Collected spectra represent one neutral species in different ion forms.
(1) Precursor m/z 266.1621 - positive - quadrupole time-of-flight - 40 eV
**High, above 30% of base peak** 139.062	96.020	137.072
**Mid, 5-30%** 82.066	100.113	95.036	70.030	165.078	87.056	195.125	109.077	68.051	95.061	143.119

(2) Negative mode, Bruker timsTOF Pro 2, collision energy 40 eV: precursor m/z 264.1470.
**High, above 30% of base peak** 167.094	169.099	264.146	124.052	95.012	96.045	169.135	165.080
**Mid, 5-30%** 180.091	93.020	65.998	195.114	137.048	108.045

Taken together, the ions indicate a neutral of 265.1548 from 266.1621 as [M+H]+; 265.1543 from 264.1470 as [M-H]-.
{"formula": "C12H19N5O2", "fragments": "from the [M+H]+ precursor, 139.062 C5H7N4O+; 137.072 C7H9N2O+; 100.113 C6H14N+; 96.020 C3H2N3O+; 82.066 C5H8N+", "smiles": "CC(C)CN1CCN(C(=O)c2c[nH]nn2)C(C)C1=O", "name": "3-methyl-1-(2-methylpropyl)-4-(1H-1,2,3-triazole-4-carbonyl)piperazin-2-one"}
